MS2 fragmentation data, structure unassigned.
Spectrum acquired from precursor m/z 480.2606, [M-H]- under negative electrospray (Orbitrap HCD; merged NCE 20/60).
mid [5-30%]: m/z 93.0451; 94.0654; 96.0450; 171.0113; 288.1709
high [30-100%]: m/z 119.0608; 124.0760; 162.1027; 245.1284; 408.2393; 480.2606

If [M-H]- is correct, the neutral compound is 480.2606 + 1.0073 = 481.2679 Da.
Formula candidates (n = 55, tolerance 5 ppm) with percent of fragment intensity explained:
C20H36N9O3P 0.0 ppm, 100%
C25H38F2N3O2P +1.9 ppm, 100%
C26H35N5O4 -2.1 ppm, 97%
C18H37ClFN9O3 -2.7 ppm, 100%
Rather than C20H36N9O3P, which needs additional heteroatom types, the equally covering C26H35N5O4 is selected (-2.1 ppm, RDBE 12).
Formulas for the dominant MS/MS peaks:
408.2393 C23H30N5O2-, loss of C3H4O2
245.1284 C14H17N2O2-, loss of C12H17N3O2
162.1027 C9H12N3-, loss of C17H22N2O4
124.0760 C7H10NO-, loss of C19H24N4O3
119.0608 C7H7N2-, loss of C19H27N3O4
Match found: C26H35N5O4 / CCOC(=O)c1[nH]c(C)c(C(=O)N2CCC(CC(=O)N3CCN(c4ccccn4)CC3)CC2)c1C
